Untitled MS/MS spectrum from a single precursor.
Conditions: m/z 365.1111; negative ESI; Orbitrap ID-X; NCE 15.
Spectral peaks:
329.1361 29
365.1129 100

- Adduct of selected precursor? [M+Cl]-
- Chemical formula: C13H17F3N6O
- Annotated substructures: urea, pyrazole, trifluoromethyl
- Proposed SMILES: CCc1nn(C)cc1NC(=O)NCc1cc(C(F)(F)F)nn1C
